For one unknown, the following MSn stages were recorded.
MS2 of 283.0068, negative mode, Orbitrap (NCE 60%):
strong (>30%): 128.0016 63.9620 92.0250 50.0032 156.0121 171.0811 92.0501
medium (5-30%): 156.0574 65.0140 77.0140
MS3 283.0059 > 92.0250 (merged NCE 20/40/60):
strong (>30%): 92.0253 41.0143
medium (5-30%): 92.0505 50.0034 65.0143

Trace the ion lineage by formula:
C10H8ClN4O2S- -(C6H6ClNO2S)-> C4H2N3-
adduct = [M-H]-
formula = C10H9ClN4O2S
class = Benzenesulfonamides
smiles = Nc1ccc(S(=O)(=O)Nc2ccc(Cl)nn2)cc1
name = Sulfachloropyridazine
